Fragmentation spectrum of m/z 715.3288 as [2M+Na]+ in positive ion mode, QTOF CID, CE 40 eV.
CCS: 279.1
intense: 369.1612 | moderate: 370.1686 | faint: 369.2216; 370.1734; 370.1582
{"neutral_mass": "346.1693", "formula": "C19H23FN2O3", "precursor_ion": "C38H46F2N4NaO6+"}
